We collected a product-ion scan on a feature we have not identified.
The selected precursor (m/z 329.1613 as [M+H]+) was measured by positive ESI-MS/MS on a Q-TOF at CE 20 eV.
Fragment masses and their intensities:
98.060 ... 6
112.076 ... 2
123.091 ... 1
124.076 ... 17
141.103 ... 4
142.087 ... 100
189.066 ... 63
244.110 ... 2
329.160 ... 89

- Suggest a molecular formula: C17H20N4O3
- Which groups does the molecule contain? amide; lactam; benzene ring; imidazole
- Any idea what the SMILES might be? CCn1c(=O)[nH]c2ccc(C(=O)N3CC(N4CCCC4=O)C3)cc21
